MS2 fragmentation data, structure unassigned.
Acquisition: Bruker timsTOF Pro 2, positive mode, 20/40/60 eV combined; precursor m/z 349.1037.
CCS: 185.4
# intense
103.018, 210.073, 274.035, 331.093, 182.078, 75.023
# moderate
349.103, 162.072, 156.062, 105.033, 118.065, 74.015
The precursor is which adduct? [M+H]+. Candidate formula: C14H18F2N2O4S. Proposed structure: CC(O)CNS(=O)(=O)c1ccc(C(=O)N2CC(F)C(F)C2)cc1.
